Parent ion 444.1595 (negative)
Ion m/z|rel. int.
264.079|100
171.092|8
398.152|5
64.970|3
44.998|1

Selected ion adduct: [M+HCOO]-
What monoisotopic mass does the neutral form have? 399.1617
Give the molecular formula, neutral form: C21H25N3O3S
functional_groups: methoxy; sulfonamide; benzene ring; pyrazole
Connectivity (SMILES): COc1ccc(CCS(=O)(=O)NCCc2ccc(-c3ccnn3C)cc2)cc1
Instrument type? Orbitrap ID-X
Energy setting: NCE 20%
